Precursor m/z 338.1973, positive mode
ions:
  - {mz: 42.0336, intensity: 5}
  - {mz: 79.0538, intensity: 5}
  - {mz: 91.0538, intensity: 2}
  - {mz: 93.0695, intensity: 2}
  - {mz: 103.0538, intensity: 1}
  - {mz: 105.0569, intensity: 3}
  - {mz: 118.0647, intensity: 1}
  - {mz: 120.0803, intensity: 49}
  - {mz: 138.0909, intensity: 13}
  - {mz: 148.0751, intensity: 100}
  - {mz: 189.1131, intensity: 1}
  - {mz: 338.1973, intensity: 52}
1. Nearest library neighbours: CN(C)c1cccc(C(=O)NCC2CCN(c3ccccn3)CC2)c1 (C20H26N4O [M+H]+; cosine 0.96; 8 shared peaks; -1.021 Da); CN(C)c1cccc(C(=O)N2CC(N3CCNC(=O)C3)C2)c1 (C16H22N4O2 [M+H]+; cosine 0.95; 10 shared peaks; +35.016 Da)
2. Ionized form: [M+H]+
3. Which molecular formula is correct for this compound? C19H23N5O
4. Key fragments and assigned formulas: 148.0751 C9H10NO+; 120.0803 C8H10N+; 79.0538 C6H7+; 42.0336 C2H4N+
5. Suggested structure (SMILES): N1(C(=O)c2cccc(N(C)C)c2)CC2CN(c3ncccn3)CC2C1
6. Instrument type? Orbitrap ID-X
7. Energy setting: merged NCE 20/30/60
